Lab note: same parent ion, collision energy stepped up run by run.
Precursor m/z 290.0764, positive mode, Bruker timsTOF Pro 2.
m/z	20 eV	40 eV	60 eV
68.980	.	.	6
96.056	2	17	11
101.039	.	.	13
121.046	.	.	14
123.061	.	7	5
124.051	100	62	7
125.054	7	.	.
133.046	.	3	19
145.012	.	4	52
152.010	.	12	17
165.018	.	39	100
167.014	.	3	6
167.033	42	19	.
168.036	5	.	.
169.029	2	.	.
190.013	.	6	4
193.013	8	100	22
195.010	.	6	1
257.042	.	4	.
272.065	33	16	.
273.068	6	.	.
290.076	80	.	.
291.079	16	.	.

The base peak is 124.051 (C5H6N3O+) when the collision energy is low and 165.018 (C9H6FS+) when it is high.
Adduct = [M+H]+
Fragments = 272.065 C14H11FN3S+; 193.013 C10H6FOS+; 167.033 C9H8FS+; 165.018 C9H6FS+; 152.010 C8H5FS+; 124.051 C5H6N3O+
Formula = C14H12FN3OS
Smiles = Cc1c(C(=O)Nc2ccn(C)n2)sc2cccc(F)c12
